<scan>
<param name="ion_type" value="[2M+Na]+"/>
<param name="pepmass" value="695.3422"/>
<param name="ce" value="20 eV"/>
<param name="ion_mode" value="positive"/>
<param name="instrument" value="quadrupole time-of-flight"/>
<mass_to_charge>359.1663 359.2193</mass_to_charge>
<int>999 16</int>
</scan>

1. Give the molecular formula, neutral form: C17H22F2N4O
